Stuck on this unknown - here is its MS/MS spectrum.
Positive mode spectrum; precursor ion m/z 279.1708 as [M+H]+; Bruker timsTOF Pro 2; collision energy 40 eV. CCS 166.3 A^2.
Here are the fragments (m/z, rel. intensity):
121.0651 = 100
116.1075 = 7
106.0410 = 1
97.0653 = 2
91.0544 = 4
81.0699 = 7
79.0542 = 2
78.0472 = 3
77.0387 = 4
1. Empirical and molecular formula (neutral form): C15H22N2O3
2. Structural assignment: COc1ccc(CNC(=O)NCCC2CCCO2)cc1
